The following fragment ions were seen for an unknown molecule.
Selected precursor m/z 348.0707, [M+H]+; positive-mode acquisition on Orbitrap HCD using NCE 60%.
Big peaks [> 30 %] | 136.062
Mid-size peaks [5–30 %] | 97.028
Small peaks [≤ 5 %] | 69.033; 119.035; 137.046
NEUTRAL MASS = 347.0631
PRECURSOR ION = C10H15N5O7P+
FRAGMENTS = 136.062 C5H6N5+; 97.028 C5H5O2+
DIAGNOSTIC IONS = 136.062 = protonated adenine
FORMULA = C10H14N5O7P
RDBE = 7
CLASS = Purine ribonucleotides
NP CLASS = Carbohydrates; Nucleosides
GROUPS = alcohol, aniline nitrogen, phosphate, imidazole, pyrimidine
SMILES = Nc1ncnc2c1ncn2C1OC(COP(=O)(O)O)C(O)C1O
NAME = 5'-adenylic acid
